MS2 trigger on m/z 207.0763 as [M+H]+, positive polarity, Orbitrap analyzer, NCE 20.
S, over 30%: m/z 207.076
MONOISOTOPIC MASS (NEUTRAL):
206.0691
Formula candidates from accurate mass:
C8H12F2N2S (+0.5 ppm), C10H10N2O3 (-0.6 ppm), C5H11ClN6O (+3.6 ppm)
Molecular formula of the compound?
C10H10N2O3
